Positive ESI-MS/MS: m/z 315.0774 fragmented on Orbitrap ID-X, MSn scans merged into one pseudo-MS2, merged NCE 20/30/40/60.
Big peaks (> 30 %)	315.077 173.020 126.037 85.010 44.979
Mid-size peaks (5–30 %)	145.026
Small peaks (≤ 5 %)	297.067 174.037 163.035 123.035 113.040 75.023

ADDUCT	[M+H]+
FORMULA	C14H13F3N2OS
SMILES	Cc1nc(CCNC(=O)c2ccc(C(F)(F)F)cc2)cs1
